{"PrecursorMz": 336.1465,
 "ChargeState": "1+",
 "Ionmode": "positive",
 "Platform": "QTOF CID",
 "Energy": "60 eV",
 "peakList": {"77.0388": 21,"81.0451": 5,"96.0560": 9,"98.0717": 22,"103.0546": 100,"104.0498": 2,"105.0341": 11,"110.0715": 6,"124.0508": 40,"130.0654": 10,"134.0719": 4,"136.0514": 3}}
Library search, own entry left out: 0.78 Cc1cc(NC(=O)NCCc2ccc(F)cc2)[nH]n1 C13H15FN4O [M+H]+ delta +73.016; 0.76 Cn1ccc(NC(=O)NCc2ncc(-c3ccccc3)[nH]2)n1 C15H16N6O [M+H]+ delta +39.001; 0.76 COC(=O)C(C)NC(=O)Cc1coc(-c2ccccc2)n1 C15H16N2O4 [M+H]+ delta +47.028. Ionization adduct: [M+H]+. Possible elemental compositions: C18H17N5O2 (+3.0 ppm), C15H21ClF3N3 (+4.8 ppm), C15H21N5O2S (-7.1 ppm); 47 CHNOPSFCl formulas within 10 ppm. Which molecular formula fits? C18H17N5O2. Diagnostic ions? 77.0388 = phenyl. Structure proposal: c1ccccc1-c1nc(CC(=O)Nc2cc(C)nn2CCC#N)co1.
